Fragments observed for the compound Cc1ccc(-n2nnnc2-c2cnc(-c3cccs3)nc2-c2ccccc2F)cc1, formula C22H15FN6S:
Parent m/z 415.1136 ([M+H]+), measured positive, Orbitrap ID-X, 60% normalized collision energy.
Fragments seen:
[372.0958, 31]|[367.1004, 100]|[352.0780, 41]|[340.0897, 18]|[283.0975, 45]|[251.0975, 19]|[243.0788, 50] (C11H8FN6+)|[231.0914, 19]|[171.0348, 23] (C10H4FN2+)|[106.0645, 29]|[91.0537, 35] (C7H7+)|[79.0537, 25] (C6H7+)
